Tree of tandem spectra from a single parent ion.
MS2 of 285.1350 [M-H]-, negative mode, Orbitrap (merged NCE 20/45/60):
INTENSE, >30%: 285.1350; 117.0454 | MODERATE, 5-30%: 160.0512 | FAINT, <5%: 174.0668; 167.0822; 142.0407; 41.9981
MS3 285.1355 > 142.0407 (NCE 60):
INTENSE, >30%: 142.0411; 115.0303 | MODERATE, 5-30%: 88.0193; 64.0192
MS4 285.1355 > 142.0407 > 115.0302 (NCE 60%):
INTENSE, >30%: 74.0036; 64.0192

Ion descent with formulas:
C15H17N4O2- -(C7H13NO2)-> C8H4N3- -(CHN)-> C7H3N2-
Question: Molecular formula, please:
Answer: C15H18N4O2
Question: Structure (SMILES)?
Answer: CNC(=O)C1CCCC1NC(=O)c1ccc2[nH]ccc2n1
